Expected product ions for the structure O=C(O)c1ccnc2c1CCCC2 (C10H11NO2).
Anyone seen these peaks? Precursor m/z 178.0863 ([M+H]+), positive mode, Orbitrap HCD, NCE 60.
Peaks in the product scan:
Major (above 30% of base peak) at m/z 86.0034	106.0649 [C7H8N+]	150.0548 [C8H8NO2+].
Moderate (5-30%) at m/z 94.0649 [C6H8N+]	122.0599 [C7H8NO+]	132.0806 [C9H10N+]	134.0963 [C9H12N+]	150.0912 [C9H12NO+]	178.0863 [C10H12NO2+].
